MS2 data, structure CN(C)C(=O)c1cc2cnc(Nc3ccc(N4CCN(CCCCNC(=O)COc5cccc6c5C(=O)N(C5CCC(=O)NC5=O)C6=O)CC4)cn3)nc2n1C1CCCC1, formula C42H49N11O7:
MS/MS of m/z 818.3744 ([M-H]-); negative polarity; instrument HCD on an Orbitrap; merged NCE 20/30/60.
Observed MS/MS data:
273.0506 100 C13H9N2O5-
176.0348 32 C9H6NO3-
230.0451 18 C12H8NO4-
188.0346 14 C10H6NO3-
162.0193 14 C8H4NO3-
202.0137 10 C10H4NO4-
818.3740 9 C42H48N11O7-
147.0081 5 C8H3O3-
202.0502 5 C11H8NO3-
717.3647 4 C39H45N10O4-
775.3690 3 C41H47N10O6-
201.0298 3 C10H5N2O3-
174.0197 2 C9H4NO3-
